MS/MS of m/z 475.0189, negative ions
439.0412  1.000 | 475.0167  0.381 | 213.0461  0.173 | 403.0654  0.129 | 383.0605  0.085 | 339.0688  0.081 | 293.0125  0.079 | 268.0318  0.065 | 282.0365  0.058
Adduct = [M+Cl]-
Formula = C18H12ClF3N4O4
Precursor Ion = C18H12Cl2F3N4O4-
Fragments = 439.0412 C18H11ClF3N4O4-; 403.0654 C18H10F3N4O4-; 383.0605 C18H9F2N4O4-; 339.0688 C17H9F2N4O2-
Class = Organoheterocyclic compounds > Quinolines and derivatives > Quinoline carboxylic acids
Smiles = C1(O)CN(c2c(F)cc3c(=O)c(C(=O)O)cn(-c4nc(N)c(F)cc4F)c3c2Cl)C1
Name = Delafloxacin
Instrument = Orbitrap ID-X
Collision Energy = merged NCE 15/20/60
